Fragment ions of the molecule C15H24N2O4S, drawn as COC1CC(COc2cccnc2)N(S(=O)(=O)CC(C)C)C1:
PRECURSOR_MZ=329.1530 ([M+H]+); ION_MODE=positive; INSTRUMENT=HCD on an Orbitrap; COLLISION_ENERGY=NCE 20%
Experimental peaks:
82.065:6(C5H8N+) 96.044:6(C5H6NO+) 112.076:4(C6H10NO+) 113.084:62(C6H11NO+) 114.091:27(C6H12NO+) 128.071:6(C6H10NO2+) 130.086:2(C6H12NO2+) 170.154:2 178.053:5(C6H12NO3S+) 202.090:5(C9H16NO2S+) 216.069:17(C9H14NO3S+) 234.116:100(C10H20NO3S+) 329.153:65(C15H25N2O4S+)
